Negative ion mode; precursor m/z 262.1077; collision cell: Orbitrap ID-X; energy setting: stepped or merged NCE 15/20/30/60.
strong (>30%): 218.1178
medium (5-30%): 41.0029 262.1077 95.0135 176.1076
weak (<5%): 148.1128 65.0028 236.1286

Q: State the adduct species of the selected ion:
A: [M-H]-
Q: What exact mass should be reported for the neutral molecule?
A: 263.1158
Q: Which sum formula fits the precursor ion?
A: C14H16NO4-
Q: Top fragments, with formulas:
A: 218.1178 C13H16NO2-, 176.1076 C11H14NO-, 148.1128 C10H14N-, 95.0135 C5H3O2-, 41.0029 C2HO-
Q: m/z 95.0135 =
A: C5H3O2-
Q: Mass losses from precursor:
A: CO2 (carbon dioxide) to 218.1178
Q: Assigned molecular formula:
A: C14H17NO4
Q: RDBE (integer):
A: 7
Q: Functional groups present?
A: carboxylic acid, amide, pyrrolidine, furan
Q: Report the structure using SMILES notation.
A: O=C(O)c1ccc(C(=O)N2CC3CCCCC3C2)o1
